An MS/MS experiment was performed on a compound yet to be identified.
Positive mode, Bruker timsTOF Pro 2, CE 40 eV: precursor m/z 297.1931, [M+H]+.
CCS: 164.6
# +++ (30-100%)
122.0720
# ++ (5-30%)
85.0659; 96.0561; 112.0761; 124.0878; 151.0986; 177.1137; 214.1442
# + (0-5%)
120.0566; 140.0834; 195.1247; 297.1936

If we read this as [M+H]+, the neutral should be 297.1931 - 1.0073 = 296.1858 Da.
Mass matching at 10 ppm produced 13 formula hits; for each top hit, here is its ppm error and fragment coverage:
C11H25FN4O4 -0.5 ppm, 84%
C12H29N2O4P -2.3 ppm, 93%
C14H24N4O3 +3.3 ppm, 100%
C12H21FN8 -5.1 ppm, 94%
No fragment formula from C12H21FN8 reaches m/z 85.0659, yet C14H24N4O3 explains it as C5H9O+.
Top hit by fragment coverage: C14H24N4O3 [+3.3 ppm, RDBE 5]
Observed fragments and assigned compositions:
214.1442 C11H20NO3+, loss of C3H5N3
195.1247 C9H15N4O+, loss of C5H10O2
177.1137 C9H13N4+, loss of C5H12O3
151.0986 C7H11N4+, loss of C7H14O3
124.0878 C6H10N3+, loss of C8H15NO3
122.0720 C6H8N3+, loss of C8H17NO3
112.0761 C6H10NO+, loss of C8H15N3O2
96.0561 C4H6N3+, loss of C10H19NO3
85.0659 C5H9O+, loss of C9H16N4O2
Output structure OC(CNC1CCc2ncnn2C1)COCC1CCCO1, formula C14H24N4O3.
